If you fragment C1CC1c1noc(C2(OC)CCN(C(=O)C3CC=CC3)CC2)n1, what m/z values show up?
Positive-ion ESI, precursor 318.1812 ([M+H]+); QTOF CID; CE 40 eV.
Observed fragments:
intense [> 30 %]: 67.055	82.065	110.060	163.087	192.113
moderate [5–30 %]: 65.039	83.049	85.065	95.049	114.092	123.056	135.092
